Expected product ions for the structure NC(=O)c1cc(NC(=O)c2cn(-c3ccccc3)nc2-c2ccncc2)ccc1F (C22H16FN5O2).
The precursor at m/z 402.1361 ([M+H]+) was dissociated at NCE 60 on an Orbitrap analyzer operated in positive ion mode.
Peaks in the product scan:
138.0349(144)
139.0189(42)
164.0142(130)
220.0874(29)
248.0824(999)
253.0778(26)
